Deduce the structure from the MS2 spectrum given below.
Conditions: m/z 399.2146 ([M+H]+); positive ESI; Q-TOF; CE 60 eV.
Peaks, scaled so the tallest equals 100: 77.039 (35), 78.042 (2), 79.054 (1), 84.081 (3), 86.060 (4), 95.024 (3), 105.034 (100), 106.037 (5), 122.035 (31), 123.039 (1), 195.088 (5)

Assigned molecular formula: C20H26N6O3
Give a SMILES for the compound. CN(C)C(=O)Cn1cc(NC(=O)N2CCC(NC(=O)c3ccccc3)CC2)cn1
Any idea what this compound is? 4-benzamido-N-{1-[(dimethylcarbamoyl)methyl]-1H-pyrazol-4-yl}piperidine-1-carboxamide
